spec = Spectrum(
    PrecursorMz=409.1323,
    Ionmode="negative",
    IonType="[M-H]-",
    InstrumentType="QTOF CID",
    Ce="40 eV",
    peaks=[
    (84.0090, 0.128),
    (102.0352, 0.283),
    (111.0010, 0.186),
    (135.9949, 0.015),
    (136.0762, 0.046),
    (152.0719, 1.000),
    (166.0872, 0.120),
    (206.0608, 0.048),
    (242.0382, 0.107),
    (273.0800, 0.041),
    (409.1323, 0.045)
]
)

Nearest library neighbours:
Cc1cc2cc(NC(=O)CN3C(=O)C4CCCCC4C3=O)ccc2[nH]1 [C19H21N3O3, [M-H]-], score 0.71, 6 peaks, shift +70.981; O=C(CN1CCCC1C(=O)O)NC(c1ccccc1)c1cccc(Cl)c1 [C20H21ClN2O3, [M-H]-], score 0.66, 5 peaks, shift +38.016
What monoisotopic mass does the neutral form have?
410.1397
Formula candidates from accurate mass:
C23H23ClN2O3 (-0.4 ppm), C20H26O7S (-0.8 ppm), C11H17F3N10O4 (+2.3 ppm), C18H32Cl2N2S2 (+2.9 ppm), C18H23FN4O4S (-6.9 ppm); 187 CHNOPSFCl formulas within 10 ppm
Composition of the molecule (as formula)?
C23H23ClN2O3
2D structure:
O=C(CN1C(=O)CC2(CCCC2)C1=O)NC(c1ccccc1)c1ccc(Cl)cc1
Best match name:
N-[(4-chlorophenyl)(phenyl)methyl]-2-{1,3-dioxo-2-azaspiro[4.4]nonan-2-yl}acetamide
